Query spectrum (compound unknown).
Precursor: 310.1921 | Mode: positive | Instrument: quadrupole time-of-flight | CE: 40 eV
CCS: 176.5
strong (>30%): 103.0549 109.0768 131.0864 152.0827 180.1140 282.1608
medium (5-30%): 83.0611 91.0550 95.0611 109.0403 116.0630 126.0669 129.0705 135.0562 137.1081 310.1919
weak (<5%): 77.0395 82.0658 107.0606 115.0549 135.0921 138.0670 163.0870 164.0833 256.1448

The [M+H]+ assignment implies a neutral mass of 310.1921 - 1.0073 = 309.1848 Da.
A 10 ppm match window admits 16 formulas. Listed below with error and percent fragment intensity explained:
C16H24FN3O2 -1.4 ppm, 88%
C19H23N3O +2.3 ppm, 99%
C9H21F2N9O +3.6 ppm, 50%
C12H20FN9 +7.3 ppm, 64%
C16H27N3OS -8.6 ppm, 88%
C19H23N3O is favoured by the fragmentation data (+2.3 ppm; RDBE 10).
What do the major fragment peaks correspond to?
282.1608 C17H20N3O+, loss of ethylene (C2H4)
180.1140 C9H14N3O+, loss of C10H10
152.0827 C7H10N3O+, loss of C12H14
131.0864 C10H11+, loss of C9H13N3O
109.0768 C6H9N2+, loss of C13H15NO
103.0549 C8H7+, loss of C11H17N3O
91.0550 C7H7+, loss of C12H17N3O
Best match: Cn1ncc(C2CCC2)c1C(=O)NCC1(c2ccccc2)CC1 [C19H23N3O]
